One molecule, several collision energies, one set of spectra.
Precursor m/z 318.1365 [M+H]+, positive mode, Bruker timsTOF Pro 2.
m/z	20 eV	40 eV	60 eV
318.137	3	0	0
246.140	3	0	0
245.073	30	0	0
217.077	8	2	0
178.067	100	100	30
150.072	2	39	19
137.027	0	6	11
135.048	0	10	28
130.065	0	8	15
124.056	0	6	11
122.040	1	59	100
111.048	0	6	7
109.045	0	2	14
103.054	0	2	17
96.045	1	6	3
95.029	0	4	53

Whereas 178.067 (C10H9FNO+) is the most intense fragment under gentle conditions, 122.040 (C7H5FN+) prevails under harsh ones.
FRAGMENTS	178.067 C10H9FNO+; 150.072 C9H9FN+; 135.048 C8H6FN+; 130.065 C9H8N+; 124.056 C7H7FN+; 122.040 C7H5FN+; 109.045 C7H6F+; 103.054 C8H7+
FORMULA	C15H16FN5O2
SMILES	c1ccc(N2CCC(n3cc(C(=O)N(C)C)nn3)C2=O)c(F)c1
